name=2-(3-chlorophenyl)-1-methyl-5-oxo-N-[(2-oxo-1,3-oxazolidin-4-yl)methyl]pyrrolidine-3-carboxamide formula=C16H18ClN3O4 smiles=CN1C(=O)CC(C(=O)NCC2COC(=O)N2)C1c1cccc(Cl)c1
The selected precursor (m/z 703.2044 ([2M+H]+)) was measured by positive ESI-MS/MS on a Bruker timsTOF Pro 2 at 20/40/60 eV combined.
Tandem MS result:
117.066;4 (C4H9N2O2+)|154.043;15 (C8H9ClN+)|352.106;100 (C16H19ClN3O4+)
CCS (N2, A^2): 252.5
